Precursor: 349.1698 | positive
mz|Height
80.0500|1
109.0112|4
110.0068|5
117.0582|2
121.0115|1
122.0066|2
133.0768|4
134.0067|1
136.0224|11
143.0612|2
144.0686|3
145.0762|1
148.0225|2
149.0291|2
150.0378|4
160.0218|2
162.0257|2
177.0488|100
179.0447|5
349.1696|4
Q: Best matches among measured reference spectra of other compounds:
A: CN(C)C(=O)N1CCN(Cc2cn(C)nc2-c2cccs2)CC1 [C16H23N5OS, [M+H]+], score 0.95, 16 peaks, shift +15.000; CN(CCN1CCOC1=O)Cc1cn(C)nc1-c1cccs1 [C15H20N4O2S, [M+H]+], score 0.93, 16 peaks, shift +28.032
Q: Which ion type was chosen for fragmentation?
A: [M+H]+
Q: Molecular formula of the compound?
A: C17H24N4O2S
Q: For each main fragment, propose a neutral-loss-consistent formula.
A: 177.0488 C9H9N2S+, 133.0768 C8H9N2+
Q: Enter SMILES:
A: CCOC(=O)NC1CCCN(Cc2cn(C)nc2-c2cccs2)C1
Q: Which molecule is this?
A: ethyl N-(1-{[1-methyl-3-(thiophen-2-yl)-1H-pyrazol-4-yl]methyl}piperidin-3-yl)carbamate
Q: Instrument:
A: Bruker timsTOF Pro 2
Q: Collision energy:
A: stepped 20/40/60 eV
Q: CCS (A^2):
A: 181.7
